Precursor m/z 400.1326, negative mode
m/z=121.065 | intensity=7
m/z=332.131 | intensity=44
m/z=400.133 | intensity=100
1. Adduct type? [M-H]-
2. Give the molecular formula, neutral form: C20H23N3O4S
3. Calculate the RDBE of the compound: 11
4. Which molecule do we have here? N-cycloheptyl-11-methyl-10-oxo-10,11-dihydropyrido[3,2-b][1,4]benzoxazepine-8-sulfonamide
5. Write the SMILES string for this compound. CN1C(=O)c2cc(S(=O)(=O)NC3CCCCCC3)ccc2Oc2cccnc21
6. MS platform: Orbitrap ID-X
7. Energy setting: 20% (normalized)
